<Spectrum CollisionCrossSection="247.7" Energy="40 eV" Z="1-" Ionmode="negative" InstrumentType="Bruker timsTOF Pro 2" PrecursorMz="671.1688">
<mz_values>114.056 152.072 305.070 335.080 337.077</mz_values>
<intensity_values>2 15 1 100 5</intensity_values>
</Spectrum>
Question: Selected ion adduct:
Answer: [2M-H]-
Question: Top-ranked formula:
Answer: C16H17ClN2O4
Question: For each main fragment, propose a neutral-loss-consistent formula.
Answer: 335.080 C16H16ClN2O4-, 152.072 C8H10NO2-
Question: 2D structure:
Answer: O=C(O)C1CCN(C(=O)C2CC(=O)N(c3ccc(Cl)cc3)C2)C1
